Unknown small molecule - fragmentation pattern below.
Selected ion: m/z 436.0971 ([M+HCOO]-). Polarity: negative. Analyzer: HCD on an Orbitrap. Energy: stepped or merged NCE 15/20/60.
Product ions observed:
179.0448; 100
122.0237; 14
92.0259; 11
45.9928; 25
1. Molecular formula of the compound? C21H17N3O3S
2. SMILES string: CN(C(=O)c1ccccc1[N+](=O)[O-])C(c1cccs1)c1c[nH]c2ccccc12
